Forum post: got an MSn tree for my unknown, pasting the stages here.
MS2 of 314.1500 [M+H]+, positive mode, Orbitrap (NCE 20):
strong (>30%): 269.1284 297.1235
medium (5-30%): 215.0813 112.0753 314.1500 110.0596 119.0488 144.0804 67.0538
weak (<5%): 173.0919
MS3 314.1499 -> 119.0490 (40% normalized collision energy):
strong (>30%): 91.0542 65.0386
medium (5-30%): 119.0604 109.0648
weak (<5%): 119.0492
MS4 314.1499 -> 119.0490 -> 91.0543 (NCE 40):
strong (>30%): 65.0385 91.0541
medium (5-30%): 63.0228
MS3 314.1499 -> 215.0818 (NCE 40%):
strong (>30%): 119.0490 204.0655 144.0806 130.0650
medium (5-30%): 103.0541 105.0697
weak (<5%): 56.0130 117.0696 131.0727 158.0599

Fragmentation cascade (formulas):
C17H20N3O3+ -(C5H9NO)-> C12H11N2O2+
1. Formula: C17H19N3O3
2. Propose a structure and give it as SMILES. C1CN(C(=O)c2cc(-c3ccc(C)cc3)on2)CCC1C(N)=O
